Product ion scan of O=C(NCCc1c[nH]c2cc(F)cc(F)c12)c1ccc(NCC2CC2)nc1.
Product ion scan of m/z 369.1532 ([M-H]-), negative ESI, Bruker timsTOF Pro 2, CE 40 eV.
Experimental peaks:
m/z	интенсивность
93.046	2
146.041	2
147.092	7
152.032	21
164.028	3
164.032	9
165.040	12
166.047	31
175.067	12
178.049	2
190.099	100
195.074	14
349.150	4
369.155	21
Ion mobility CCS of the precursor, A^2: 194.3
